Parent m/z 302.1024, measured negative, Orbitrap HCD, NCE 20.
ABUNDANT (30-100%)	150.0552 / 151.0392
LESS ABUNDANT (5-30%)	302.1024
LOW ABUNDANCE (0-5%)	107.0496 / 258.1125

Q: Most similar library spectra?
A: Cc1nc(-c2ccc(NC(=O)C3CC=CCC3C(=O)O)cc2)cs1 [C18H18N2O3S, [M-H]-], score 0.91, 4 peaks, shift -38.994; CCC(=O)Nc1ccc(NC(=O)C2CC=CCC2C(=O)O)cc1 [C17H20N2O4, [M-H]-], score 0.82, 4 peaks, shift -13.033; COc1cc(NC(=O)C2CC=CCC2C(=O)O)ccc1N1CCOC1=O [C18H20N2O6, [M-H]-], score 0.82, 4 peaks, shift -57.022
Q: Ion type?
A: [M-H]-
Q: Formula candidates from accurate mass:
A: C10H18N5O4P (+0.1 ppm), C11H18ClN5O3 (-0.5 ppm), C16H17NO5 (-3.3 ppm), C12H13F4N5 (-3.4 ppm), C20H17NS (+5.0 ppm); 18 CHNOPSFCl formulas within 5 ppm
Q: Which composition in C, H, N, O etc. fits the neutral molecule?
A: C16H17NO5
Q: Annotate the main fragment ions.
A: 151.0392 C8H7O3-; 150.0552 C8H8NO2-
Q: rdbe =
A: 9
Q: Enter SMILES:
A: COC(=O)c1ccc(NC(=O)C2CC=CCC2C(=O)O)cc1
Q: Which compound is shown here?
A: 6-{[4-(methoxycarbonyl)anilino]carbonyl}-3-cyclohexene-1-carboxylic acid
